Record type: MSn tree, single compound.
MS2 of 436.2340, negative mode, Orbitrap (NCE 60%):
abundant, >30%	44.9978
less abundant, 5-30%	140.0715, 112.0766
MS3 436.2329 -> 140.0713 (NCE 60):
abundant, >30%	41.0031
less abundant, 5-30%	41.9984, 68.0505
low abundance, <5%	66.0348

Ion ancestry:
C23H34NO7- -(C16H24O5)-> C7H10NO2-
Q: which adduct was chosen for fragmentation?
[M+HCOO]-
Write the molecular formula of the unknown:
C22H33NO5
Can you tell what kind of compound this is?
Naphthofurans
Deduced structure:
CC(=O)NC(C(=O)OC1CCC(C)(C)C2CC=C3C(=O)OCC3C12C)C(C)C
Identified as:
Berkedrimane A
Reported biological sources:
Penicillium solitum
